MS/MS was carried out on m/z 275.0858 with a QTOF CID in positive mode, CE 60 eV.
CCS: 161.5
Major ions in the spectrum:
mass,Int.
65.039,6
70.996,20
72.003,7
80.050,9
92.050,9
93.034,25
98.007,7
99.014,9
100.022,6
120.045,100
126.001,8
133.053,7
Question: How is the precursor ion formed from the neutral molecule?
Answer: [M+H]+
Question: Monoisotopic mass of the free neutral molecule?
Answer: 274.0776
Question: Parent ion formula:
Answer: C14H15N2O2S+
Question: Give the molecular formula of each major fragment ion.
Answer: 120.045 C7H6NO+, 99.014 C4H5NS+, 93.034 C6H5O+, 92.050 C6H6N+, 80.050 C5H6N+
Question: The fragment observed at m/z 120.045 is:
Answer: C7H6NO+
Question: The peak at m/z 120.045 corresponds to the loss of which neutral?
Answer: C7H9NOS
Question: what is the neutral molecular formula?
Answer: C14H14N2O2S
Question: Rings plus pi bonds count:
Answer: 9
Question: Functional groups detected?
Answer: amide; benzene ring; thiazole
Question: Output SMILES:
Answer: Cc1ncsc1C(=O)N1c2ccccc2OCC1C
Question: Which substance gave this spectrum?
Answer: 3-methyl-4-(4-methyl-1,3-thiazole-5-carbonyl)-3,4-dihydro-2H-1,4-benzoxazine
